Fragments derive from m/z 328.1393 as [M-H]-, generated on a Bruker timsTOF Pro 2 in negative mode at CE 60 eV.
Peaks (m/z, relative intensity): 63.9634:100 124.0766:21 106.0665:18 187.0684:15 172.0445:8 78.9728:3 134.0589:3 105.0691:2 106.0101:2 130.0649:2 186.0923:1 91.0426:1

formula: C16H24FNO3S
smiles: N(C1CC(C)(C)OC1(C)C)S(=O)(=O)Cc1ccc(C)cc1F
